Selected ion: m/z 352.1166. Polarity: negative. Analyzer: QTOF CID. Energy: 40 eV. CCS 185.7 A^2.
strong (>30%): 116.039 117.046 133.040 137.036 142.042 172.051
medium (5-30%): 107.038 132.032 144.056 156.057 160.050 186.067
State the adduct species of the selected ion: [M-H]-
Calculate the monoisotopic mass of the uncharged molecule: 353.1236
What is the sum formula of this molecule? C16H15N7O3
2D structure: O=C(NCCNc1ccccc1[N+](=O)[O-])c1cccc(-n2cnnn2)c1
